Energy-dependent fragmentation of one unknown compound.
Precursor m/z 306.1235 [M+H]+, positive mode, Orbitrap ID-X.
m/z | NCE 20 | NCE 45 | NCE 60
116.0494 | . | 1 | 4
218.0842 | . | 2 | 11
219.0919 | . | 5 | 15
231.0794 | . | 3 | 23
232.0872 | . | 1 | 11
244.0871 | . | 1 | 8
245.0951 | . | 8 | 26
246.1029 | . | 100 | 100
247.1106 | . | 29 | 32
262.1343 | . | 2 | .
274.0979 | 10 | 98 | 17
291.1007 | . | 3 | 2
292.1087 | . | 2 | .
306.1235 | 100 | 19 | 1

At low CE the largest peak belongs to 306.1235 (C18H16N3O2+); by high CE, 246.1029 (C16H12N3+) is largest.
Q: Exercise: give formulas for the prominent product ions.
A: 274.0979 C17H12N3O+; 246.1029 C16H12N3+; 232.0872 C15H10N3+
Q: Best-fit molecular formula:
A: C18H15N3O2
Q: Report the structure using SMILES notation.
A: COC(=O)c1c(-c2ccccc2)nc2n(C)c3ccccc3n12
Q: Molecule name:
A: methyl 9-methyl-2-phenyl-9H-imidazo[1,2-a]benzimidazole-3-carboxylate
